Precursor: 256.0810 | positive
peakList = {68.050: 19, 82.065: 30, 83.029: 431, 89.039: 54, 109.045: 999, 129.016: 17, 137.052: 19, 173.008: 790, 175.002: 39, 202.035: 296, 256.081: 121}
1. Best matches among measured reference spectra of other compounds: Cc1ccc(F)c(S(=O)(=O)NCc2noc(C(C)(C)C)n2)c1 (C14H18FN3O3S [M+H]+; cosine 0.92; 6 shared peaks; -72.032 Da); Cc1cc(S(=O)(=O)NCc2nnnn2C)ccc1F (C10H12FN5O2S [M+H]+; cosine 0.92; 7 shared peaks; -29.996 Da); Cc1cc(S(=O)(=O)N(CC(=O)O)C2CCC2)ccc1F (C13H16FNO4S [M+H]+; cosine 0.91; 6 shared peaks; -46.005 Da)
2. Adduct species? [M+H-H2O]+
3. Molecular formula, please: C12H16FNO3S
4. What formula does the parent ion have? C12H15FNO2S+
5. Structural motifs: alcohol; sulfonamide; benzene ring; piperidine; aryl fluoride
6. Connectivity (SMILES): Cc1cc(F)ccc1S(=O)(=O)N1CCC(O)CC1
7. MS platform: Bruker timsTOF Pro 2
8. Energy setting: stepped 20/40/60 eV
9. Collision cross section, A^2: 148.4
